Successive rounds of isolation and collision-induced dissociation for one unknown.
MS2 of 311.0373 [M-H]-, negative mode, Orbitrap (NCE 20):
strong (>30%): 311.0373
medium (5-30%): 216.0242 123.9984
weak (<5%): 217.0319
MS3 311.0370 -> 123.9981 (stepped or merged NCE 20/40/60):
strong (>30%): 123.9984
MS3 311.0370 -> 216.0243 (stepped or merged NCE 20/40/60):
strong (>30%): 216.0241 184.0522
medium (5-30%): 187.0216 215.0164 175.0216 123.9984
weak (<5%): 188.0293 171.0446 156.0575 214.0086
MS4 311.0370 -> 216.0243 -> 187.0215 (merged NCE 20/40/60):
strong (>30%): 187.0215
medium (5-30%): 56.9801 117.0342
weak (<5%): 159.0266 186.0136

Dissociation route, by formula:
C17H11O4S- -(C11H7O3)-> C6H4OS-
C17H11O4S- -(C5H3O2)-> C12H8O2S- -(CHO)-> C11H7OS-
Question: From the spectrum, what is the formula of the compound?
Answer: C17H12O4S
Question: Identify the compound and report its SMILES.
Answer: c1ccoc1C(=O)Oc1ccc(Sc2ccc(O)cc2)cc1
Question: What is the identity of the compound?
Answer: 4-[(4-hydroxyphenyl)sulfanyl]phenyl 2-furoate
